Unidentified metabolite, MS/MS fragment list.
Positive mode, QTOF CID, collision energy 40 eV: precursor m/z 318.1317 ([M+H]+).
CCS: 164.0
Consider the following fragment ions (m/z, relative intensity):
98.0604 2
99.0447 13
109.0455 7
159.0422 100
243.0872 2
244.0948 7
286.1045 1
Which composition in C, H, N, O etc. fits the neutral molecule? C15H18F3NO3
What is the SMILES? COC(=O)CC1CN(Cc2ccccc2C(F)(F)F)CCO1
Compound: methyl 2-(4-{[2-(trifluoromethyl)phenyl]methyl}morpholin-2-yl)acetate
